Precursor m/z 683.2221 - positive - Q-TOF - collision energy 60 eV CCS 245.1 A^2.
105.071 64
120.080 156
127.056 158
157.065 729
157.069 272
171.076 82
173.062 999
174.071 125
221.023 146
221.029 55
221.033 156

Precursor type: [2M+H]+
Molecular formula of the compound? C19H19NO3S
Fragment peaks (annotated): 157.065 C11H9O+, 120.080 C8H10N+, 105.071 C8H9+
Deduced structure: COc1ccc(S(=O)(=O)NCCc2ccccc2)c2ccccc12
